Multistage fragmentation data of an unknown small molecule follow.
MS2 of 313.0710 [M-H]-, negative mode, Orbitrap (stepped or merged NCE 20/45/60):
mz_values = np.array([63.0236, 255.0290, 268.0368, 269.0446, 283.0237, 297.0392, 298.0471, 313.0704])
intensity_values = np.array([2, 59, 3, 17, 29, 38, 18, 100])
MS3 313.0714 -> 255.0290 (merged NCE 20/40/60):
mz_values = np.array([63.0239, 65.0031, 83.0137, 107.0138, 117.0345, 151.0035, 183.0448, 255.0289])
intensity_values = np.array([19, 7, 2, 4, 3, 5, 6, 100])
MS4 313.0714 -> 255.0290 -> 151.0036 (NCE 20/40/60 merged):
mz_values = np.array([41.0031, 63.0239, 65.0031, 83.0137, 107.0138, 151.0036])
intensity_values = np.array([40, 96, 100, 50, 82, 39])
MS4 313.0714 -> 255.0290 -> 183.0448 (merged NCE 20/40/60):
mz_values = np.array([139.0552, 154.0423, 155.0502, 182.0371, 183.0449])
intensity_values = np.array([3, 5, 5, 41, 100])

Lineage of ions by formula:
C17H13O6- -(C3H6O)-> C14H7O5-
Formula: C17H14O6
Np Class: Shikimates and Phenylpropanoids / Flavonoids / Flavones
Smiles: COc1ccc(-c2cc(=O)c3c(O)cc(O)cc3o2)cc1OC
Name: 4'-METHYLCHRYSOERIOL
